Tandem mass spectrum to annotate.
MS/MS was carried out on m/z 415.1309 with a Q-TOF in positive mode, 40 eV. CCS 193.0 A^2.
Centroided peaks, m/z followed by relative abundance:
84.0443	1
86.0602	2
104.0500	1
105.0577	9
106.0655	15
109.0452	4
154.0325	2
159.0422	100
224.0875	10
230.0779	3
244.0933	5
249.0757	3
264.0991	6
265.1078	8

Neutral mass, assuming [M+H]+: 415.1309 - 1.0073 = 414.1236 Da.
Q: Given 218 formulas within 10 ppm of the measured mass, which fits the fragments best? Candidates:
C22H23FN2OS2 +0.1 ppm, 100%
C19H19ClF4N4 +0.5 ppm, 100%
C14H25ClF2N6S2 -0.6 ppm, 100%
C19H21F3N2O3S +2.7 ppm, 100%
Fragment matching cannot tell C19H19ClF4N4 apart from C19H21F3N2O3S; the correct formula is C19H21F3N2O3S (+2.7 ppm, RDBE 9).
Fragment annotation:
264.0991 C15H13F3N+, loss of C4H9NO3S
244.0933 C15H12F2N+, loss of C4H10FNO3S
230.0779 C14H10F2N+, loss of C5H12FNO3S
224.0875 C15H11FN+, loss of C4H11F2NO3S
159.0422 C8H6F3+, loss of C11H16N2O3S
109.0452 C7H6F+, loss of C12H16F2N2O3S
106.0655 C7H8N+, loss of C12H14F3NO3S
105.0577 C7H7N+, loss of C12H15F3NO3S
Fragment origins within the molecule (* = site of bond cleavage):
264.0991 *c1cc(NCc2ccccc2C(F)(F)F)ccc1C
159.0422 *Cc1ccccc1C(F)(F)F
The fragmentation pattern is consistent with Cc1ccc(NCc2ccccc2C(F)(F)F)cc1S(=O)(=O)N1CCOCC1, formula C19H21F3N2O3S.
